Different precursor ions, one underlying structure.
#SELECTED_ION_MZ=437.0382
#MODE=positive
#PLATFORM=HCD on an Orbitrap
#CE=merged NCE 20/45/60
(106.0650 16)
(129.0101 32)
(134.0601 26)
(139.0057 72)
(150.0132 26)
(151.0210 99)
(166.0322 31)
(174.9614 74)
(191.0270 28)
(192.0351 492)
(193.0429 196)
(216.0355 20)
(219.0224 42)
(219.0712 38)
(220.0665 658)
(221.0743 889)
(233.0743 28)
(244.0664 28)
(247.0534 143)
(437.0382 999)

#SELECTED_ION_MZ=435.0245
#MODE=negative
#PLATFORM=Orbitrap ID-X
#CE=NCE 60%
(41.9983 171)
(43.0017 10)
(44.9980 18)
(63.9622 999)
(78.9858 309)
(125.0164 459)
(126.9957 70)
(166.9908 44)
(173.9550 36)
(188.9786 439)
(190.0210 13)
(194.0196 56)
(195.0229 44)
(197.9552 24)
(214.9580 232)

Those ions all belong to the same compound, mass 436.0309 from 437.0382 as [M+H]+, 436.0318 from 435.0245 as [M-H]-.
Give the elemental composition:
C19H17ClN2O4S2
Which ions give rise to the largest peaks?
from the [M+H]+ precursor, 247.0534 C12H11N2O2S+, 221.0743 C11H13N2OS+, 220.0665 C11H12N2OS+, 193.0429 C9H9N2OS+, 192.0351 C9H8N2OS+
Compound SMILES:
CCOc1ccc(-c2csc(NC(=O)CS(=O)(=O)c3ccc(Cl)cc3)n2)cc1
